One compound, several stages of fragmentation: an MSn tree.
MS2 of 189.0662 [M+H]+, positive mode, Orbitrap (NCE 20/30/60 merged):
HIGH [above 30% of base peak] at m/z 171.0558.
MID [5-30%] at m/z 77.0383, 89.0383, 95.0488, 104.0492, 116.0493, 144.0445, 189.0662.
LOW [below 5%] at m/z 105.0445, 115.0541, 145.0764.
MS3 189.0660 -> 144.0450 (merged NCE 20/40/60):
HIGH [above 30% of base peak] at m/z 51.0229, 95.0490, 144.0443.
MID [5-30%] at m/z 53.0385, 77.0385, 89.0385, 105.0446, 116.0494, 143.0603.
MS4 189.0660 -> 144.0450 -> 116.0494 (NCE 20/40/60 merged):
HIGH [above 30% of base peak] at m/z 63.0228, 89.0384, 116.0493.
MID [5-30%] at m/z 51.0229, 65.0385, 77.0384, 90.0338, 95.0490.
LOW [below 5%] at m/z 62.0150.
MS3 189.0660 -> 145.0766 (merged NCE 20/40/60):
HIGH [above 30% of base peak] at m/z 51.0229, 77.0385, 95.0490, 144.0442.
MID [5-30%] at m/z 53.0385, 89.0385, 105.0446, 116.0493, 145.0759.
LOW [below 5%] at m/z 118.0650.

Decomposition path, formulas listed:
C10H9N2O2+ -(CH3NO)-> C9H6NO+ -(CO)-> C8H6N+
C10H9N2O2+ -(CO2)-> C9H9N2+
1. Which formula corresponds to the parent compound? C10H8N2O2
2. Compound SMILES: O=C(O)c1cn[nH]c1-c1ccccc1
